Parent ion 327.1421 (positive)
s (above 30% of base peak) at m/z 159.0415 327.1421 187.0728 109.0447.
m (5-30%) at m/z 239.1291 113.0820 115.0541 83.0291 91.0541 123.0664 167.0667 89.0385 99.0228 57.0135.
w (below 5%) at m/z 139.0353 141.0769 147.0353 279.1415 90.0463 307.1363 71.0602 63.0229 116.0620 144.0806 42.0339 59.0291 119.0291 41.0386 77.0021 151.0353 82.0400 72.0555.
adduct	[M+H]+
neutral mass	326.1354
candidate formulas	C15H17F3N4O (-1.9 ppm), C10H23N4O6P (-2.1 ppm), C10H23FN6OS2 (-3.2 ppm), C17H21ClF2N2 (-4.0 ppm); 24 CHNOPSFCl formulas within 5 ppm
formula	C15H17F3N4O
name	N-(1,5-dimethyl-1H-1,2,4-triazol-3-yl)-2-methyl-2-[3-(trifluoromethyl)phenyl]propanamide
smiles	Cc1nc(NC(=O)C(C)(C)c2cccc(C(F)(F)F)c2)nn1C
instrument	Orbitrap ID-X, MSn scans merged into one pseudo-MS2
collision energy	stepped or merged NCE 20/40/45/60
